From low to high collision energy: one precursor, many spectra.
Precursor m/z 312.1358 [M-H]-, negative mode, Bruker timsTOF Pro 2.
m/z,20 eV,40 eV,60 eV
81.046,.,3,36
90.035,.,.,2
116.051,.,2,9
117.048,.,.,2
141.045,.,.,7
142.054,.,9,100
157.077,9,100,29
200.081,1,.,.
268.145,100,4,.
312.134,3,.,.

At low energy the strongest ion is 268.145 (C16H18N3O-), but at high energy 142.054 (C9H6N2-) outgrows it.
Formula: C17H19N3O3
Smiles: Cc1ccn(-c2ccc(C(=O)N3CCCC3CC(=O)O)cc2)n1
